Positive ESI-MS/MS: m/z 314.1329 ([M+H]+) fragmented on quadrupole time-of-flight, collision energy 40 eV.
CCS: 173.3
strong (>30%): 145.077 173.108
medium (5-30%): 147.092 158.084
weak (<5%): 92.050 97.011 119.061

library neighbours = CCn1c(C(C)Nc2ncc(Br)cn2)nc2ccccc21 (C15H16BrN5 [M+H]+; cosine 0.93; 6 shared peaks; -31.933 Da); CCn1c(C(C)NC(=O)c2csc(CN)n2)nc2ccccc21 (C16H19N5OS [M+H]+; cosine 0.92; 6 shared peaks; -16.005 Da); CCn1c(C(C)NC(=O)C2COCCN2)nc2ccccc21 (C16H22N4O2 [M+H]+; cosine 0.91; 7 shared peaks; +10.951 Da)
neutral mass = 313.1249
formula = C17H19N3OS
groups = amide, benzene ring, thiophene, imidazole
smiles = C(=O)(Cc1cccs1)NC(C)c1nc2ccccc2n1CC
